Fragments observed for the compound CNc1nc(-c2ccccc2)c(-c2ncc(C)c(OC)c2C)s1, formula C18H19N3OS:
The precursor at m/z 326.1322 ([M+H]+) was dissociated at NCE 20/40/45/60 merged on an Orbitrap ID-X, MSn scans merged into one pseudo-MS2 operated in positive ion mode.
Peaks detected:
mz: [326.132,254.063,238.110,285.106,182.063,237.102,166.032,253.133]
intensity: [100,33,31,28,22,20,19,19]
